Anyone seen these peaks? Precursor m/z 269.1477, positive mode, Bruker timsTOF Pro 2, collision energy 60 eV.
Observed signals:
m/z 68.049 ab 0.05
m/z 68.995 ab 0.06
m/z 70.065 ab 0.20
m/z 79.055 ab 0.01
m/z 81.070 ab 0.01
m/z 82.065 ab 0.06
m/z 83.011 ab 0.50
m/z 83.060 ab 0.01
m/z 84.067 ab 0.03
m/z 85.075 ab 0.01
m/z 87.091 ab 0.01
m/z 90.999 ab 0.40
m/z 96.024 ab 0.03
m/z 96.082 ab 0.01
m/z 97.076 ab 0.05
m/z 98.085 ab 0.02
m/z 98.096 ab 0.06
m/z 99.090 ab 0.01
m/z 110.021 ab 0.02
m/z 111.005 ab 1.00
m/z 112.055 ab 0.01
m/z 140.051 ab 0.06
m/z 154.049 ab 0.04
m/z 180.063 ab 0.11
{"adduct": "[M+H]+", "formula": "C11H19F3N2O2", "smiles": "C1CN(C(=O)CC(F)(F)F)CCN1CC(O)CC"}
